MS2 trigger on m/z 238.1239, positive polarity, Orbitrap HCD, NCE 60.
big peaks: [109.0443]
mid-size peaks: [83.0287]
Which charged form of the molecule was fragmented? [M+H]+
Computed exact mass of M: 237.1165
Formulas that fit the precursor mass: C13H16FNO2 (+0.5 ppm), C6H16FN7S (-2.4 ppm), C10H17F2NO3 (-4.3 ppm); 4 CHNOPSFCl formulas within 5 ppm
Candidate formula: C13H16FNO2
Notes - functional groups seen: carboxylic acid, tertiary amine, benzene ring, piperidine, aryl fluoride
Translate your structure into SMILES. O=C(O)C1CCCCN1Cc1ccc(F)cc1
